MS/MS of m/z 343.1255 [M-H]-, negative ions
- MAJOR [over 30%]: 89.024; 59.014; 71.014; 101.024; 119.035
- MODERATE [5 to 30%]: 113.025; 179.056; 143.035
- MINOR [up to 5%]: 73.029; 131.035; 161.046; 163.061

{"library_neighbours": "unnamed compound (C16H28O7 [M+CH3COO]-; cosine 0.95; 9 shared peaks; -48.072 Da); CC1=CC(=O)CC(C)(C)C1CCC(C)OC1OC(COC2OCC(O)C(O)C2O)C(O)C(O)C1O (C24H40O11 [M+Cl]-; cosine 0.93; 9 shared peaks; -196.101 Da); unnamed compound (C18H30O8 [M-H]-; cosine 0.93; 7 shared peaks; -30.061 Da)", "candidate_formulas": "C22H17FN2O (+0.8 ppm), C12H24O11 (+2.7 ppm), C25H16N2 (+4.1 ppm); 36 CHNOPSFCl formulas within 5 ppm", "formula": "C12H24O11", "diagnostic_ions": "113.025 = hexuronic-acid or hexose ring fragment, 59.014 = acetate or sugar cross-ring ion", "class": "Lipids and lipid-like molecules > Fatty Acyls > Fatty acyl glycosides", "np_class": "Carbohydrates > Saccharides > Disaccharides", "groups": "alcohol; glycoside", "smiles": "OCC(O)C(O)C(OC1OC(CO)C(O)C(O)C1O)C(O)CO", "instrument": "Orbitrap ID-X", "collision_energy": "NCE 30"}
